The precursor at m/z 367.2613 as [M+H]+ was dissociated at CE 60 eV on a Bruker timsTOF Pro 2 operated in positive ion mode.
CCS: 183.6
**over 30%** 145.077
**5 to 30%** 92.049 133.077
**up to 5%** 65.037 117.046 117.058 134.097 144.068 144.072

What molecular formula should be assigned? C21H30N6
Canonical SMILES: n1cc(C2C(CN(C)Cc3cnc4c(C)cccn34)CCCN2C)cn1C
